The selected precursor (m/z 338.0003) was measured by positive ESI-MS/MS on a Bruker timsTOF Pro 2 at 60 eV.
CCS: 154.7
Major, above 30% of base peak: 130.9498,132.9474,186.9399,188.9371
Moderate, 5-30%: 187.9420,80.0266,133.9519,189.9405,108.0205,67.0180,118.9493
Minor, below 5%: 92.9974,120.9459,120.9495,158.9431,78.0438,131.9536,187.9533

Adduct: [M+H-NH3]+
Fragments: 186.9399 C6H4BrO2+, 130.9498 C4H4Br+, 108.0205 C6H4O2+
Formula: C12H14BrF3N2O2
Smiles: Cc1cc(Br)oc1C(=O)N1CC(N)CCC1C(F)(F)F
